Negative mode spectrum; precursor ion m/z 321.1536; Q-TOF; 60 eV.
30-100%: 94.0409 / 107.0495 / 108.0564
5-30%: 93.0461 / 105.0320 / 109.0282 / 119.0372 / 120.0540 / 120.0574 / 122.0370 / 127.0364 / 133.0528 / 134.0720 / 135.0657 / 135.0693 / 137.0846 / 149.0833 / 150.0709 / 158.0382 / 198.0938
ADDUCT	[M-H]-
NEUTRAL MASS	322.1605
FORMULA	C16H20F2N4O
RDBE	8
SMILES	COC1CN(CCCc2c(F)cccc2F)CC1c1c[nH]nn1
